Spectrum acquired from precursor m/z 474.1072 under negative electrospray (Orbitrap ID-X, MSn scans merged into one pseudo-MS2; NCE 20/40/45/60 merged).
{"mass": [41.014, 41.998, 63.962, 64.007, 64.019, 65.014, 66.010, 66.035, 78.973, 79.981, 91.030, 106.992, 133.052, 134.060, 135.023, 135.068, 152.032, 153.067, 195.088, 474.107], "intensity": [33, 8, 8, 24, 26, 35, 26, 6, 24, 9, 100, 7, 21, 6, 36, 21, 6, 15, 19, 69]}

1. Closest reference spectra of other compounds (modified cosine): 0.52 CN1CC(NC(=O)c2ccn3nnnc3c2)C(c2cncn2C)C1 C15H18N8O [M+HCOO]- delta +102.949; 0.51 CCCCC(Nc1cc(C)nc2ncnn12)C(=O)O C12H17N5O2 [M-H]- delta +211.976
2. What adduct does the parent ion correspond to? [M-H]-
3. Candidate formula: C18H23F2N5O4S2
4. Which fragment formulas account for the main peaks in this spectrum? 135.023 C3H7N2O2S-; 106.992 CH3N2O2S-; 79.981 H2NO2S-; 78.973 HNO2S-; 66.035 C4H4N-; 63.962 O2S-
5. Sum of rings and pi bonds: 9
6. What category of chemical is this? Aryl thioethers
7. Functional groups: alcohol, sulfonamide, thioether, benzene ring, pyrimidine, aryl fluoride
8. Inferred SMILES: C(Sc1nc(NC(C)C(O)CO)cc(NS(=O)(=O)N2CCC2)n1)c1cccc(F)c1F
